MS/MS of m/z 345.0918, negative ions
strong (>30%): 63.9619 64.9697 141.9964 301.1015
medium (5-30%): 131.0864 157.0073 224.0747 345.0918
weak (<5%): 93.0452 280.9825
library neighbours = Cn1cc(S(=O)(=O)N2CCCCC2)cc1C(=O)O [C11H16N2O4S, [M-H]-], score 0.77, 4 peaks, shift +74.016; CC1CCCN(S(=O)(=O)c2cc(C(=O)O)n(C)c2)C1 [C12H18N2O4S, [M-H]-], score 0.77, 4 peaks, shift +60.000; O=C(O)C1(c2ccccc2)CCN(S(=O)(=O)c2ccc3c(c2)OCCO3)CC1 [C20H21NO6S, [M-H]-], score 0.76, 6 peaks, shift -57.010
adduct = [M-H]-
candidate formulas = C17H18N2O4S (+1.0 ppm), C12H21F3N2O2S2 (-1.7 ppm), C19H20Cl2N2 (-3.7 ppm); 48 CHNOPSFCl formulas within 5 ppm
formula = C17H18N2O4S
fragments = 301.1015 C16H17N2O2S-; 224.0747 C11H14NO2S-; 157.0073 C5H5N2O2S-; 141.9964 C5H4NO2S-; 131.0864 C10H11-; 64.9697 HO2S-; 63.9619 O2S-
smiles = O=C(O)c1cncc(S(=O)(=O)N2CCC(Cc3ccccc3)C2)c1
instrument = Orbitrap ID-X
collision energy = merged NCE 20/30/60
